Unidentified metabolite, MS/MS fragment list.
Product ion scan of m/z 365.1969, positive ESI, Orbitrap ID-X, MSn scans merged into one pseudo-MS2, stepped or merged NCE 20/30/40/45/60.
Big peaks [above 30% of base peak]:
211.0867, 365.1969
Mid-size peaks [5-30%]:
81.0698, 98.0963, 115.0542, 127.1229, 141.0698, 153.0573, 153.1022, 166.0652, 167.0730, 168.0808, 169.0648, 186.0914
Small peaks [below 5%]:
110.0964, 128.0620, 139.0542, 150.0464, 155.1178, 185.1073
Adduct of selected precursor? [M+H]+. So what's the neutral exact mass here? 364.1899. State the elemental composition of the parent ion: C21H25N4O2+. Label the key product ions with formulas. 211.0867 C13H11N2O+, 168.0808 C12H10N+, 167.0730 C12H9N+. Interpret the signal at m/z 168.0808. C12H10N+. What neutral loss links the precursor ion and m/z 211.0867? C8H14N2O. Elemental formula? C21H24N4O2. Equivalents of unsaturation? 12. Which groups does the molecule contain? lactam, urea, benzene ring, pyridine, piperazine. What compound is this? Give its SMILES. O=C(Nc1ccc(-c2ccccc2)c(C)n1)N1CC(=O)NC2CCCCC21.
